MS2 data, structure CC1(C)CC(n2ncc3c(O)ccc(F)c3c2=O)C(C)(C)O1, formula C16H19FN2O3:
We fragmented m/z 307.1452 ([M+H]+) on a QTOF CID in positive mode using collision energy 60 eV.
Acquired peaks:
**S (30-100%)** 108.0248 124.0323 152.0272 164.0146 [C8H3FNO2+] 181.0410 [C8H6FN2O2+]
**M (5-30%)** 123.0245 136.0198 163.0311 [C8H4FN2O+]
CCS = 168.5
